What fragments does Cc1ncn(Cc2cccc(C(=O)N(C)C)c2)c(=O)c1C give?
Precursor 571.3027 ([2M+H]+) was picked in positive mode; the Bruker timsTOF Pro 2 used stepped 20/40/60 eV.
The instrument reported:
peak	m/z	INTENSITY (%)
1	286.155	100
2	119.050	34
3	162.092	30
4	241.098	17
5	91.055	3
Ion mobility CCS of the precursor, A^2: 232.4
